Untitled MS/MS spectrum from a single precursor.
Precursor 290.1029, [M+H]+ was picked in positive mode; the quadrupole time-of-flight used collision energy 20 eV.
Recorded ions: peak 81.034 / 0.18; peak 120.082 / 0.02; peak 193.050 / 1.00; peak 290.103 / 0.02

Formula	C15H15NO5
Groups	amide, methoxy, benzene ring, furan
Smiles	COc1cc(C(=O)NCc2ccco2)cc2c1OCCO2
